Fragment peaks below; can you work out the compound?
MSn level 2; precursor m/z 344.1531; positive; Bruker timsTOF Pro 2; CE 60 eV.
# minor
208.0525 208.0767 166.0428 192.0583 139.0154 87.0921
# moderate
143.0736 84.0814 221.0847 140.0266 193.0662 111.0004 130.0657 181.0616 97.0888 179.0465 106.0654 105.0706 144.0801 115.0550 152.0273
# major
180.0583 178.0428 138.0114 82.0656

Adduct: [M+H]+
Formula: C19H22ClN3O
Smiles: CN(CCc1ccccn1)C1CCCN(c2ccccc2Cl)C1=O
